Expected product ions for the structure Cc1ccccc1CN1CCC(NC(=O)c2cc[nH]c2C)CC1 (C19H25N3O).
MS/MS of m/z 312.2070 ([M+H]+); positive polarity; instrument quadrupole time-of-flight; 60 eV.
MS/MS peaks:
m/z=77.039, abundance=15
m/z=79.054, abundance=12
m/z=80.049, abundance=12
m/z=103.054, abundance=9
m/z=105.070, abundance=63
m/z=108.045, abundance=100
